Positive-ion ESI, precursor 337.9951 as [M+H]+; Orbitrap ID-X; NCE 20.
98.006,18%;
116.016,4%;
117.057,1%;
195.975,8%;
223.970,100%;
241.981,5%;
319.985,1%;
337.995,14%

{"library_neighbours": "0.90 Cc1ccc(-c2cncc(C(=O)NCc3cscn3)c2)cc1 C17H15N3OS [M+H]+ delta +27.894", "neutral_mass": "336.9884", "formula": "C13H12BrN3OS", "precursor_ion": "C13H13BrN3OS+", "smiles": "O=C(NCc1nccs1)c1cc(Br)cnc1C1CC1"}
